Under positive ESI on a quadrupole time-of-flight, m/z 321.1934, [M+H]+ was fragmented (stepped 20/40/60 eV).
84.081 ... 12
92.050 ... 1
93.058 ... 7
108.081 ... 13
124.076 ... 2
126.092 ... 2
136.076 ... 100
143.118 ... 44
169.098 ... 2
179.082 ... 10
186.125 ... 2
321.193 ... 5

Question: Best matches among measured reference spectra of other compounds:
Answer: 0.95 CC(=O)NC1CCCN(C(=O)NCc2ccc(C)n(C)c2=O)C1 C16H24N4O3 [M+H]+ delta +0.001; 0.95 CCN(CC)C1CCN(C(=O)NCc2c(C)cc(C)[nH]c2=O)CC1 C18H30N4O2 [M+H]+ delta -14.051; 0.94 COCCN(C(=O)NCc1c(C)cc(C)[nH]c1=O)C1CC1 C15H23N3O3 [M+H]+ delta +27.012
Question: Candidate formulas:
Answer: C13H25FN4O4 (+0.4 ppm), C16H24N4O3 (+4.0 ppm), C14H26F2N4S (+4.7 ppm), C21H24N2O (-8.6 ppm); 20 CHNOPSFCl formulas within 10 ppm
Question: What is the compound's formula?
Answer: C16H24N4O3
Question: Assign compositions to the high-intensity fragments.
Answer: 179.082 C9H11N2O2+; 143.118 C7H15N2O+; 136.076 C8H10NO+; 108.081 C7H10N+; 84.081 C5H10N+
Question: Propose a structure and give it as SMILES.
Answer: CC(=O)NC1CCCN(C(=O)NCc2c(C)cc(C)[nH]c2=O)C1
Question: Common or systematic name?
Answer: N-[(4,6-dimethyl-2-oxo-1,2-dihydropyridin-3-yl)methyl]-3-acetamidopiperidine-1-carboxamide
